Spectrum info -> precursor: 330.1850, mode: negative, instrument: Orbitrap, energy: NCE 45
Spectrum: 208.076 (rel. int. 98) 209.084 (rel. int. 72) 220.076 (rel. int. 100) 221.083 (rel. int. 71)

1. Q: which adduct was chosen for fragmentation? [M-H]-
2. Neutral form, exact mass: 331.1936
3. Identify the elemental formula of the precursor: C23H24NO-
4. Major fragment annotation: 220.076 C15H10NO-; 209.084 C14H11NO-; 208.076 C14H10NO-
5. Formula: C23H25NO
6. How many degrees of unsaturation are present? 12
7. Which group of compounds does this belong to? Carbazoles
8. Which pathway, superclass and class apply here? Alkaloids > Tryptophan alkaloids
9. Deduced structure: CC(C)=CCCC1(C)C=Cc2c(c(C)cc3c2[nH]c2ccccc23)O1
10. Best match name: C23H25NO
11. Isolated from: Bergera koenigii, Murraya euchrestifolia and 3 more
